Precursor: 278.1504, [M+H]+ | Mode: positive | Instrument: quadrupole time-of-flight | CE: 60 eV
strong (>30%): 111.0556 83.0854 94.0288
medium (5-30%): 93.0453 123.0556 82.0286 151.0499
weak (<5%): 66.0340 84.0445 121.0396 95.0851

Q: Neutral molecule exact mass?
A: 277.1426
Q: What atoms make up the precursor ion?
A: C14H20N3O3+
Q: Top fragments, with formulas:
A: 151.0499 C7H7N2O2+, 123.0556 C6H7N2O+, 111.0556 C5H7N2O+, 94.0288 C5H4NO+, 93.0453 C5H5N2+, 83.0854 C6H11+, 82.0286 C4H4NO+, 66.0340 C4H4N+
Q: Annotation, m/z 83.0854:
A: C6H11+
Q: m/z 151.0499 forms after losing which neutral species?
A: C7H13NO
Q: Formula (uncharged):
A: C14H19N3O3
Q: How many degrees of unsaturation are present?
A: 7
Q: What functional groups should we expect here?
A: amide, phenol, pyridine
Q: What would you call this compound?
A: 2-(cyclohexylformamido)-N-(3-hydroxypyridin-2-yl)acetamide
Q: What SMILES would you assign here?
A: O=C(CNC(=O)C1CCCCC1)Nc1ncccc1O
